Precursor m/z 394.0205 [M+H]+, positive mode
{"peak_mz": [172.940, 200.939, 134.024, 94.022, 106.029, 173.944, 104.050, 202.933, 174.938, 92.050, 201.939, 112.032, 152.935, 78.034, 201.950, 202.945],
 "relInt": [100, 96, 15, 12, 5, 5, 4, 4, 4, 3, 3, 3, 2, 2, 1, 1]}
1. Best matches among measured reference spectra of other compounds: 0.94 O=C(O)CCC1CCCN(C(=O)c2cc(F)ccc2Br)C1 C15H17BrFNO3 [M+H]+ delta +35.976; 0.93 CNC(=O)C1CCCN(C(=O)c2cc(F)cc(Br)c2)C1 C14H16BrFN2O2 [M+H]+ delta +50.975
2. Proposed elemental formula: C16H13BrFN3O3
3. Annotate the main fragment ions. 172.940 C6H3BrF+, 134.024 C7H4NO2+, 106.029 C6H4NO+, 104.050 C7H6N+, 94.022 C6H3F+, 92.050 C6H6N+
4. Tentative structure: NC(=O)c1ncoc1C1C2CC1N(C(=O)c1cc(F)ccc1Br)C2
5. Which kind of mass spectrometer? Bruker timsTOF Pro 2
6. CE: 60 eV
7. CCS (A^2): 167.1
